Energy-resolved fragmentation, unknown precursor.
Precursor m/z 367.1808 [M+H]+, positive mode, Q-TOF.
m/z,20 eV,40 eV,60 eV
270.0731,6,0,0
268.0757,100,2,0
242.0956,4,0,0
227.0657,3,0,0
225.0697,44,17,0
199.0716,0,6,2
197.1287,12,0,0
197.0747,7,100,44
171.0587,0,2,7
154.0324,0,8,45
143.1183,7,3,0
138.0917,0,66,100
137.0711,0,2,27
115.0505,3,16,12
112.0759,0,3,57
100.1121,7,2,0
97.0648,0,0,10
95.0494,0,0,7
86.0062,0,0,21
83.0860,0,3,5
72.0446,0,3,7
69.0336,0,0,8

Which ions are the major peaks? 268.0757 C11H14N3O3S+, 225.0697 C10H13N2O2S+, 197.1287 C10H17N2O2+, 197.0747 C9H13N2OS+, 154.0324 C7H8NOS+, 137.0711 C7H9N2O+, 115.0505 C4H7N2O2+, 112.0759 C6H10NO+
Formula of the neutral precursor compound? C17H26N4O3S
Suggested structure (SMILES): CCCc1cc(O)nc(SC(C)C(=O)NC(=O)NC2CCCCC2)n1
